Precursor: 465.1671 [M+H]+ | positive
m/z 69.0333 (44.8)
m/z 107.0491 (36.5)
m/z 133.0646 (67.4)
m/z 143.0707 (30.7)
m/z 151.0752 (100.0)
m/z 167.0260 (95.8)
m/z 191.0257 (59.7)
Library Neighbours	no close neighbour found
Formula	C24H29ClO7
Rdbe	10
Class	Benzene and substituted derivatives
Name	Bexagliflozin
Smiles	OCC1OC(c2ccc(Cl)c(Cc3ccc(OCCOC4CC4)cc3)c2)C(O)C(O)C1O
Instrument	Orbitrap ID-X
Collision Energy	NCE 15
